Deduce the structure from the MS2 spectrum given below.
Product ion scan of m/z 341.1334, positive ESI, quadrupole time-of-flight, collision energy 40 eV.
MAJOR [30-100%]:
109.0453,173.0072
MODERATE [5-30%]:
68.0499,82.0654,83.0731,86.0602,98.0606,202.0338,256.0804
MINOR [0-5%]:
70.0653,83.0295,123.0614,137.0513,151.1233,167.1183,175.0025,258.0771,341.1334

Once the [M+H]+ adduct is accounted for, M = 341.1334 - 1.0073 = 340.1261 Da.
A 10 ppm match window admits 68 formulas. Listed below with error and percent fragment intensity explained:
C16H21FN2O3S +1.3 ppm, 100%
C10H22FN6O2PS +4.3 ppm, 100%
C9H18F2N8O2S +5.8 ppm, 100%
C14H18F2N6S -6.0 ppm, 100%
Candidates C16H21FN2O3S and C14H18F2N6S share identical fragment coverage; final call C16H21FN2O3S (+1.3 ppm, RDBE 7).
Here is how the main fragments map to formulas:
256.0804 C12H15FNO2S+, loss of C4H7NO
202.0338 C8H9FNO2S+, loss of C8H13NO
173.0072 C7H6FO2S+, loss of C9H16N2O
109.0453 C7H6F+, loss of C9H16N2O3S; fluorobenzyl
83.0731 C5H9N+, loss of C11H13FNO3S
82.0654 C5H8N+, loss of C11H14FNO3S
68.0499 C4H6N+, loss of C12H16FNO3S
The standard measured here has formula C16H21FN2O3S and structure Cc1c(F)cccc1S(=O)(=O)N1CCCC(N2CCCC2=O)C1.
